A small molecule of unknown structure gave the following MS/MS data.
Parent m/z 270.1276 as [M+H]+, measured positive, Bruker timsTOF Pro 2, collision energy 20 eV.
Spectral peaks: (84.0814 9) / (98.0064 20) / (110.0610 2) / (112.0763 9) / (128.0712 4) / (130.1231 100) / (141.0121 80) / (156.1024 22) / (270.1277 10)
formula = C12H19N3O2S
smiles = CCOCC1CCN(C(=O)NCc2nccs2)C1
